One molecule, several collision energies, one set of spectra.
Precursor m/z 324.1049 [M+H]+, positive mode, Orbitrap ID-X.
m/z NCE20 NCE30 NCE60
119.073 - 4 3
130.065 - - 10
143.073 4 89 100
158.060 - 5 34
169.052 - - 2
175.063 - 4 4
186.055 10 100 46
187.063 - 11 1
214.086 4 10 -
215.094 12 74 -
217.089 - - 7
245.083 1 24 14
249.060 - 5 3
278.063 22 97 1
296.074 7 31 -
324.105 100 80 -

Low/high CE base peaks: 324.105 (C19H18NO2S+) / 143.073 (C10H9N+).
Fragments: 296.074 C17H14NO2S+, 278.063 C17H12NOS+, 215.094 C13H13NO2+, 187.063 C11H9NO2+, 186.055 C11H8NO2+, 158.060 C10H8NO+, 143.073 C10H9N+
Formula: C19H17NO2S
Smiles: c1ccc2cc(C(=O)OCC)c(CSc3ccccc3)nc2c1
Name: ethyl 2-[(phenylsulfanyl)methyl]-3-quinolinecarboxylate
